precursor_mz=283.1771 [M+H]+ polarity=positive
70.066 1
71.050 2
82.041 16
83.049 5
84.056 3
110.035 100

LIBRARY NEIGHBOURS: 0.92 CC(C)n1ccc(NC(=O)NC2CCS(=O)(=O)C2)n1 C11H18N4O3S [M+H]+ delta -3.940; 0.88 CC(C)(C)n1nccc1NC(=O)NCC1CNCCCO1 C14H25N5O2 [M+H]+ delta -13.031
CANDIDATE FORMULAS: C13H22N4O3 (+2.2 ppm), C11H24F2N4S (+3.0 ppm), C12H26O7 (+7.0 ppm); 11 CHNOPSFCl formulas within 10 ppm
FORMULA: C13H22N4O3
FRAGMENTS: 110.035 C4H4N3O+, 84.056 C3H6N3+, 83.049 C5H7O+, 82.041 C3H4N3+
SMILES: O1CCC(CO)(NC(=O)Nc2cnn(C(C)(C)C)c2)C1
INSTRUMENT: Bruker timsTOF Pro 2
COLLISION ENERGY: 60 eV
CCS: 173.4
